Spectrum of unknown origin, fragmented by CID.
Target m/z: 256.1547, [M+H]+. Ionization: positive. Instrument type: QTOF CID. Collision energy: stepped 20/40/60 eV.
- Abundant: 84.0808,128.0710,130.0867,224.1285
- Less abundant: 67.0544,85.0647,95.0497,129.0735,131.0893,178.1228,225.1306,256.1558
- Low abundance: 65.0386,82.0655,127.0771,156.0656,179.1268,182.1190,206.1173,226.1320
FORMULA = C13H21NO4
SMILES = COC1(CC(=O)N2CCCCC2C(=O)O)CCC1
